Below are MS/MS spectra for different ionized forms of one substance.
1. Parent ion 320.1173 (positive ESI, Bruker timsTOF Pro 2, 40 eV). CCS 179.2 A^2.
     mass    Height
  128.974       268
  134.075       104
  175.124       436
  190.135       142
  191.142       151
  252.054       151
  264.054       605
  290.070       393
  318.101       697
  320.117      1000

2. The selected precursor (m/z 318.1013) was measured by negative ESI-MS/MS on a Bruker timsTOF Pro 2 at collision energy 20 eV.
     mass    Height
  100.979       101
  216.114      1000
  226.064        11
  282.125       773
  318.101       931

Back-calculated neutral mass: 319.1100 from 320.1173 as [M+H]+; 319.1086 from 318.1013 as [M-H]-.
Question: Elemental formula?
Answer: C16H18ClN3O2
Question: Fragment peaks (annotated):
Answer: from the [M-H]- precursor, 282.125 C16H16N3O2-, 216.114 C12H14N3O-, 100.979 C4H2ClO-
Question: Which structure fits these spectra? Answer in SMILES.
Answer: O=C(NCc1ccnc(N2CCCCC2)c1)c1ccc(Cl)o1
